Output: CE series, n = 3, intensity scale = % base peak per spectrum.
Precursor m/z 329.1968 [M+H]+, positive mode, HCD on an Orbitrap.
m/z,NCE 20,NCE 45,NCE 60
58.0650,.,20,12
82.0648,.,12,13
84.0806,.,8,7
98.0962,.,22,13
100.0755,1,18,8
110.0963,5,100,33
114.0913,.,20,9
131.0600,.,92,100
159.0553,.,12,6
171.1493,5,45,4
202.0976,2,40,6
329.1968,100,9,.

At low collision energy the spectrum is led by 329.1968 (C18H25N4O2+); at high energy, 131.0600 (C8H7N2+) takes over.
Formula	C18H24N4O2
Smiles	CCN1CCC2OCCN(C(=O)Cc3ccc4cn[nH]c4c3)C2C1
